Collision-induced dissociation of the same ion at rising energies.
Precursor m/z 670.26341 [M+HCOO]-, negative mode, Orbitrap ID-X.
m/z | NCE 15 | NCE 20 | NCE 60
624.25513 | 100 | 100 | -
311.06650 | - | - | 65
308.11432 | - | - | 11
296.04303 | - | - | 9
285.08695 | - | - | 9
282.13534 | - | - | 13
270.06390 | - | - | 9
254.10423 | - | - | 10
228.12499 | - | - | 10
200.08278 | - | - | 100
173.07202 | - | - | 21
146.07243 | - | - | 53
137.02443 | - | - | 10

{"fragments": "624.25513 C33H34N7O6-, 254.10423 C13H12N5O-, 173.07202 C10H9N2O-", "formula": "C33H35N7O6", "smiles": "C=CC(=O)Nc1cc(Nc2ncc(C(=O)Nc3cc(NC(=O)c4cc(OC)c(OC)c(OC)c4)ccc3C)c(NC)n2)ccc1C", "name": "CHMFL-BMX-078"}
